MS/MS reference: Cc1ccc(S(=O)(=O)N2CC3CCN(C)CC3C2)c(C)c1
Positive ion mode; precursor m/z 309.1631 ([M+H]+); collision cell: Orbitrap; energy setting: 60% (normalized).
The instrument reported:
# m/z (Th)	INTENSITY	assignment
110.0960	100	C7H12N+
98.0960	36	C6H12N+
96.0804	30	C6H10N+
105.0694	28	C8H9+
82.0647	19	C5H8N+
44.0493	17	C2H6N+
68.0491	17	C4H6N+
58.0648	16	C3H8N+
